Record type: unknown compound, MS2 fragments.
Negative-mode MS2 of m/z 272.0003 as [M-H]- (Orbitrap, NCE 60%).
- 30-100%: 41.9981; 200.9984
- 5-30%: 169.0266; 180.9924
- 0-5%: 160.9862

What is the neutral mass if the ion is [M-H]-? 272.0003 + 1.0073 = 273.0076 Da.
Candidate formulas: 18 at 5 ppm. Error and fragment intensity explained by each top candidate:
C7H12ClNO6S +0.7 ppm, 94%
C11H6F3NO2S +1.6 ppm, 100%
C7H5FN5O4P +4.6 ppm, 96%
m/z 169.0266 cannot arise from C7H5FN5O4P, but from C11H6F3NO2S it is readily C9H4F3-.
We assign C11H6F3NO2S, which fits the MS/MS peaks best (+1.6 ppm; RDBE = 8).
Given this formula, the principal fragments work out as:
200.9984 C9H4F3S-, loss of C2HNO2
180.9924 C9H3F2S-, loss of C2H2FNO2
169.0266 C9H4F3-, loss of C2HNO2S
160.9862 C9H2FS-, loss of C2H3F2NO2
41.9981 CNO-, loss of C10H5F3OS; cyanate
Explained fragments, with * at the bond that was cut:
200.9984 *SC(*)=Cc1cccc(C(F)(F)F)c1
169.0266 *C(*)=Cc1cccc(C(F)(F)F)c1
Compound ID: TCS-PIM-1-4a; molecular formula C11H6F3NO2S; SMILES O=C1NC(=O)C(=Cc2cccc(C(F)(F)F)c2)S1
Stereochemistry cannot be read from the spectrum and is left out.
